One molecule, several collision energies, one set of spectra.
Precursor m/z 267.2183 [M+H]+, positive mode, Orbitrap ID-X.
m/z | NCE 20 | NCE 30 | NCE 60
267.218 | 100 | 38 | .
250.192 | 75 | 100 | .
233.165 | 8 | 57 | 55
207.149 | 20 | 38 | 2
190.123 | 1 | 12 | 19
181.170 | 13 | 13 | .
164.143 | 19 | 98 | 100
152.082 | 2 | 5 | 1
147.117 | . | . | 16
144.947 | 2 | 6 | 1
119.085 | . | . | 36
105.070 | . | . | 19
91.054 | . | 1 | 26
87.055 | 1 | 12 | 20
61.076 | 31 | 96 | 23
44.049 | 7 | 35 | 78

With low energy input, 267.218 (C14H27N4O+) is the prominent product ion; with high energy input, 164.143 (C11H18N+) is.
Key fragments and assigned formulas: 250.192 C14H24N3O+, 233.165 C14H21N2O+, 207.149 C12H19N2O+, 190.123 C12H16NO+, 181.170 C11H21N2+, 164.143 C11H18N+, 147.117 C11H15+, 119.085 C9H11+. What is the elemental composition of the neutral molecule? C14H26N4O. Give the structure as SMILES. NCCNC(=O)NCC1(N)C2CC3CC(C2)CC1C3.
